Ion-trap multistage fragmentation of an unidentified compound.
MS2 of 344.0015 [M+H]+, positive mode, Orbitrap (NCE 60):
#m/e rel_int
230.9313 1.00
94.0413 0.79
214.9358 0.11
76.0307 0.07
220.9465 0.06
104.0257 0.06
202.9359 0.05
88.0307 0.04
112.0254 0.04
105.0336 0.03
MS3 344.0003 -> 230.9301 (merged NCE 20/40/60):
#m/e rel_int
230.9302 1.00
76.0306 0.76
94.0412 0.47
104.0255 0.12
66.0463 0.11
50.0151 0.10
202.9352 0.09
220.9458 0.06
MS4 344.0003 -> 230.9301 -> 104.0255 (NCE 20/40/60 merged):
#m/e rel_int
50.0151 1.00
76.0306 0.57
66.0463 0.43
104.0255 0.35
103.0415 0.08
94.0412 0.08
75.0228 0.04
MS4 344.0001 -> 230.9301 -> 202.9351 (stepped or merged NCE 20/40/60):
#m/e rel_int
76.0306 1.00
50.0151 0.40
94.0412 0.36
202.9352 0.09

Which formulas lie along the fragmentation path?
C10H11IN5O+ -(C3H7N5)-> C7H4IO+ -(I)-> C7H4O+
C10H11IN5O+ -(C3H7N5)-> C7H4IO+ -(CO)-> C6H4I+
Question: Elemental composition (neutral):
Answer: C10H10IN5O
Question: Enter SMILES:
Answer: n1c(NC(=O)c2ccccc2I)nnn1CC
